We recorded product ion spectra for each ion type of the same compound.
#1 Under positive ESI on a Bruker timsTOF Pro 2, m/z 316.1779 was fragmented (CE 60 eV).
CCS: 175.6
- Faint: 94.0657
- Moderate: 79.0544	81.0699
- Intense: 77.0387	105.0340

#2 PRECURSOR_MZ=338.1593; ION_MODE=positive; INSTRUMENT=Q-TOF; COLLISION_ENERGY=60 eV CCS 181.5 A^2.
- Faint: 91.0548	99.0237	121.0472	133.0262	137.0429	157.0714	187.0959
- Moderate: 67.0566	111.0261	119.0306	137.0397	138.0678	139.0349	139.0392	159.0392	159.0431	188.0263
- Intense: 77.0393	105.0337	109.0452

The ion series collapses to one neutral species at 315.1706 from 316.1779 as [M+H]+, 315.1701 from 338.1593 as [M+Na]+.
1. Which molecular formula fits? C16H21N5O2
2. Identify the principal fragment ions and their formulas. from the [M+H]+ precursor, 105.0340 C7H5O+, 94.0657 C6H8N+, 79.0544 C6H7+, 77.0387 C6H5+
3. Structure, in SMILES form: c1(C(=O)NC2(c3nnn(CCOC)n3)CCCC2)ccccc1
4. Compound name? N-{1-[2-(2-methoxyethyl)-2H-1,2,3,4-tetrazol-5-yl]cyclopentyl}benzamide
